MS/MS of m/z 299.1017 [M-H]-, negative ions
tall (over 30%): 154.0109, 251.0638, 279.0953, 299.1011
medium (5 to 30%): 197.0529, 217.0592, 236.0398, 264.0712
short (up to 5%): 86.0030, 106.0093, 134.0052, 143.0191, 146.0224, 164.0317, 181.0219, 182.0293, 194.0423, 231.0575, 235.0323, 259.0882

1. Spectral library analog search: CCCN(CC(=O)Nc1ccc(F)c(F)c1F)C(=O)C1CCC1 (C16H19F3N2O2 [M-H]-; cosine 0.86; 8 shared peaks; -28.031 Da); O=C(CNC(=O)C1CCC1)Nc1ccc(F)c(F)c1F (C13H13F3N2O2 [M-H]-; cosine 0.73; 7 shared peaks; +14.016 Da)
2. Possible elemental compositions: C14H15F3N2O2 (+1.4 ppm), C9H13FN8O3 (-1.6 ppm), C11H25ClN2OS2 (-2.4 ppm); 42 CHNOPSFCl formulas within 10 ppm
3. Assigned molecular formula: C14H15F3N2O2
4. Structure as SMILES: CN(CC(=O)Nc1ccc(F)c(F)c1F)C(=O)C1CCC1
5. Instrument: Bruker timsTOF Pro 2
6. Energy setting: 20/40/60 eV combined
7. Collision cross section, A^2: 166.2
